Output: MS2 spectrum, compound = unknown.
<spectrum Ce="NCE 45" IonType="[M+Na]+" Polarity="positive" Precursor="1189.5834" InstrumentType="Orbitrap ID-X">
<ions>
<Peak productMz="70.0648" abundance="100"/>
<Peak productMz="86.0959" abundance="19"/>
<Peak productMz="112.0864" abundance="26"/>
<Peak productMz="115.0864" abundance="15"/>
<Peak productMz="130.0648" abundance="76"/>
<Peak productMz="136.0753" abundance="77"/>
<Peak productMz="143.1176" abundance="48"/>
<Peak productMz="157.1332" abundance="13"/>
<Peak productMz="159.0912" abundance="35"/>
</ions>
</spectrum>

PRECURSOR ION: C56H78N16NaO12+
FRAGMENTS: 159.0912 C10H11N2+, 143.1176 C7H15N2O+, 136.0753 C8H10NO+, 130.0648 C9H8N+, 86.0959 C5H12N+, 70.0648 C4H8N+
FORMULA: C56H78N16O12
SMILES: c1(CC(NC(=O)C2CCC(=O)N2)C(=O)NC(Cc2c[nH]c3ccccc23)C(=O)NC(CO)C(=O)NC(Cc2ccc(O)cc2)C(=O)NC(C)C(=O)NC(CC(C)C)C(=O)NC(CCCN=C(N)N)C(=O)N2CCCC2C(=O)NCC)cnc[nH]1
NAME: Alarelin
